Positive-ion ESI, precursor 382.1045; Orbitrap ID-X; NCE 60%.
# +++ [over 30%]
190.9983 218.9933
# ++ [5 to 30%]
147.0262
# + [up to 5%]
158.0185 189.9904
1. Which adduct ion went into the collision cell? [M+H]+
2. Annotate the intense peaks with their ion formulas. 218.9933 C11H7OS2+; 190.9983 C10H7S2+; 189.9904 C10H6S2+
3. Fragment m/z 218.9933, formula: C11H7OS2+
4. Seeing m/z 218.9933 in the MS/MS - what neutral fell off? C9H13N3
5. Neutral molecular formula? C20H19N3OS2
6. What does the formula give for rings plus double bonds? 13
7. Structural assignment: O=C(c1cc2c(s1)-c1ccsc1CC2)N1CCN(c2ccccn2)CC1
